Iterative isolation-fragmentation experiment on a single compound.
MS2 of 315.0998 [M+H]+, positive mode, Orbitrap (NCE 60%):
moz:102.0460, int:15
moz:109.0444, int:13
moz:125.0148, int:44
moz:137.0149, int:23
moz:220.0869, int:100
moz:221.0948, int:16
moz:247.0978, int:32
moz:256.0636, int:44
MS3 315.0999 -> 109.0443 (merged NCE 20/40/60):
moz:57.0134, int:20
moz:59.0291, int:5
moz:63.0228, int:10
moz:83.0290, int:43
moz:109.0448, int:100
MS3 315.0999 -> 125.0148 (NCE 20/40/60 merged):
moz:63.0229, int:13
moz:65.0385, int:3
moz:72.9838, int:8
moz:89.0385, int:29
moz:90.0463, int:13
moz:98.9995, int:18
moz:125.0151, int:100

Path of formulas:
C16H16ClN4O+ -(C9H10N4O)-> C7H6Cl+
Q: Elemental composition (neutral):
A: C16H15ClN4O
Q: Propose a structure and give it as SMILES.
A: COC(CNc1ncnc2ncccc12)c1ccccc1Cl
